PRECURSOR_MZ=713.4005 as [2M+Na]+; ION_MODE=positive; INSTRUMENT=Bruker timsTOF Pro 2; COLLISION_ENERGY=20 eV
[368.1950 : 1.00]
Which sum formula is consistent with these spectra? C19H27N3O3.
